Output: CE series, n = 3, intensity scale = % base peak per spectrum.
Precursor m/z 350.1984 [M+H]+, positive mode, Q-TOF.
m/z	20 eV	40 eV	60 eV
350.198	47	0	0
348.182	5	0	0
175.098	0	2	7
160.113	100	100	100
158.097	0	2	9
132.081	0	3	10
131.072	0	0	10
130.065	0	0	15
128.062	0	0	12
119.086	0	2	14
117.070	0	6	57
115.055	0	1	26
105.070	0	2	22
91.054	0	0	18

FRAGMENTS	160.113 C11H14N+; 132.081 C9H10N+; 131.072 C9H9N+; 130.065 C9H8N+; 128.062 C10H8+; 119.086 C9H11+; 117.070 C9H9+; 115.055 C9H7+
FORMULA	C20H23N5O
SMILES	Cc1nn(C)c2ncc(NC(=O)C(C)N3CCc4ccccc4C3)cc12
